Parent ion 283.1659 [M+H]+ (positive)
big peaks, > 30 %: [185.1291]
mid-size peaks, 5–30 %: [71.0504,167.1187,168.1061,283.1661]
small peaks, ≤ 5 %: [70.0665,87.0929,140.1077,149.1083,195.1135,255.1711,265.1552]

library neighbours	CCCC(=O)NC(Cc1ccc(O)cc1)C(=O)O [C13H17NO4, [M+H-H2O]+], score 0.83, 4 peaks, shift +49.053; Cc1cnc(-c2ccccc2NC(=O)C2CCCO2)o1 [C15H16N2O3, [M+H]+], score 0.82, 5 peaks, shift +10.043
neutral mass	282.1580
formula	C14H22N2O4
fragments	265.1552 C14H21N2O3+, 195.1135 C10H15N2O2+, 185.1291 C9H17N2O2+, 167.1187 C9H15N2O+, 71.0504 C4H7O+
smiles	C(=O)(NCC1(NC(=O)C2CCCO2)CC1)C1CCCO1
instrument	Bruker timsTOF Pro 2
collision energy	stepped 20/40/60 eV
ccs	166.3
